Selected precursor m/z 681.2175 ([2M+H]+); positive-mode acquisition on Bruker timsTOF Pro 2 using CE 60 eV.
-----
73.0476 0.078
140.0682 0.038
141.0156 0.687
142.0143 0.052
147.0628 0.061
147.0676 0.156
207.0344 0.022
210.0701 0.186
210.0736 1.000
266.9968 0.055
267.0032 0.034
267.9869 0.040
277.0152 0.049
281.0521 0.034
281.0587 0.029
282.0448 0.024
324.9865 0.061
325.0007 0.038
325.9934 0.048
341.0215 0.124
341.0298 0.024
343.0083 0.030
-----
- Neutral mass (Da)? 340.1057
- What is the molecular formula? C16H18F2N2O2S
- SMILES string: O=C(C1CCCN1C(=O)c1cc(F)ccc1F)N1CCSCC1
